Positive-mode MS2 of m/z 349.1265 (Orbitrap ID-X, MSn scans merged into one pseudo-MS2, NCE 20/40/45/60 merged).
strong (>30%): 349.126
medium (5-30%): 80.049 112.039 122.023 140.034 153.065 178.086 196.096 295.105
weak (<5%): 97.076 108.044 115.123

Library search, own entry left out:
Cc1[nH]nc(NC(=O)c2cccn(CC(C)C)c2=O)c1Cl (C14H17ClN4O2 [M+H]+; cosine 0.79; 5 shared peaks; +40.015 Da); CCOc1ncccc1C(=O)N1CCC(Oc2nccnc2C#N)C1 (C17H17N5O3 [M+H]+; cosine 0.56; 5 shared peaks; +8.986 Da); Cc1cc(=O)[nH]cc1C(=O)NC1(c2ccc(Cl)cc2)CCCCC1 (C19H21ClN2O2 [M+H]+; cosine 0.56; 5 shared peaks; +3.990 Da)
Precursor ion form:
[M+Na]+
Determine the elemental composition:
C17H18N4O3
Detected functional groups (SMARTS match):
pyridine
What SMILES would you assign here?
CC(C)Cn1cccc(-c2nc(Cn3ccccc3=O)no2)c1=O
